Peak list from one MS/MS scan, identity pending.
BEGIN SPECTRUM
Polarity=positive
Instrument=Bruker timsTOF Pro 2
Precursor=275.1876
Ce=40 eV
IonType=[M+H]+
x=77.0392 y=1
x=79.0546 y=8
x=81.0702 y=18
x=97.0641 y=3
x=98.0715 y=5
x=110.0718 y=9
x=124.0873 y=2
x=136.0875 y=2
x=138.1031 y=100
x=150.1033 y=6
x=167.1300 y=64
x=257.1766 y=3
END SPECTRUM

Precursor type [M+H]+; M(neutral) = 275.1876 - 1.0073 = 274.1803 Da.
formula_candidates=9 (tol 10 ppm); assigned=C15H22N4O; error=+3.5 ppm; rdbe=7
The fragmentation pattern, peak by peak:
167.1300 C8H15N4+, loss of C7H8O
138.1031 C7H12N3+, loss of C8H11NO
110.0718 C5H8N3+, loss of C10H15NO
81.0702 C6H9+, loss of C9H14N4O
79.0546 C6H7+, loss of C9H16N4O
Assign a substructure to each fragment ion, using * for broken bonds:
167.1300 *N1CCCC(c2nncn2C)C1
81.0702 *C1CC=CCC1
79.0546 *C1CC=CCC1
Record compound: 1-(cyclohex-3-ene-1-carbonyl)-3-(4-methyl-4H-1,2,4-triazol-3-yl)piperidine [C15H22N4O] Cn1cnnc1C1CCCN(C(=O)C2CC=CCC2)C1
The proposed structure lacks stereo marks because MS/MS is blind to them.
